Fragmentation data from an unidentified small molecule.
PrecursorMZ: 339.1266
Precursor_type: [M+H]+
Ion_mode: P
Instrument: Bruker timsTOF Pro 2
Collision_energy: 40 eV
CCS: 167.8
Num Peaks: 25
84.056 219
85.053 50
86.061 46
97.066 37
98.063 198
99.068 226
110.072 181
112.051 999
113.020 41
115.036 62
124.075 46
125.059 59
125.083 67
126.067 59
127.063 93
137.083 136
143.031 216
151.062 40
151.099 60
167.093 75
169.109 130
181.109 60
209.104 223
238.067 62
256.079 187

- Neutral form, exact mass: 338.1190
- Formula, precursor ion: C15H17F2N4O3+
- What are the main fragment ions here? 209.104 C9H13N4O2+; 143.031 C7H5F2O+; 84.056 C3H6N3+
- What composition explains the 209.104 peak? C9H13N4O2+
- Fragment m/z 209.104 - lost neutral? C6H4F2O
- Which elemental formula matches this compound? C15H16F2N4O3
- DBE: 9
- functional_groups: amide; benzene ring; morpholine; aryl fluoride
- Which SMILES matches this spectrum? Cn1cnnc1C1CN(C(=O)COc2ccc(F)c(F)c2)CCO1
